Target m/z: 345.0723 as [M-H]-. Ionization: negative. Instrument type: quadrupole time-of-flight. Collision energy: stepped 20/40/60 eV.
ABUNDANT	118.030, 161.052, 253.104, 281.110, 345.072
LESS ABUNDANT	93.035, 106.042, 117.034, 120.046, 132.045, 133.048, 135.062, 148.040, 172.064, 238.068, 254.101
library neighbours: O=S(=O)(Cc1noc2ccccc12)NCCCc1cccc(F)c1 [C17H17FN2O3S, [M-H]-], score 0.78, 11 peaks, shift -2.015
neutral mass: 346.0787
candidate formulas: C17H15FN2O3S (+2.4 ppm), C12H24ClO5PS (+7.3 ppm), C10H16F2N2O9 (-8.1 ppm), C15H15ClN6S (+8.2 ppm); 111 CHNOPSFCl formulas within 10 ppm
formula: C17H15FN2O3S
smiles: O=S(=O)(Cc1noc2ccccc12)NC1CC1c1ccc(F)cc1
